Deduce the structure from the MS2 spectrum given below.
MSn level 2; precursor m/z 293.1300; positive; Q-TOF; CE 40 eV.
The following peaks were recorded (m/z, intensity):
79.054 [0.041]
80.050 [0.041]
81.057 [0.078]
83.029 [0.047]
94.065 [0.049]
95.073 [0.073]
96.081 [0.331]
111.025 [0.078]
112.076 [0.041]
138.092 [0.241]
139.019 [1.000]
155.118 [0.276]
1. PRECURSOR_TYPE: [M+H]+
2. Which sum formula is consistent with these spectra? C15H17FN2O3
3. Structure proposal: Cc1noc(C)c1CC(C)NC(=O)c1ccc(F)cc1O
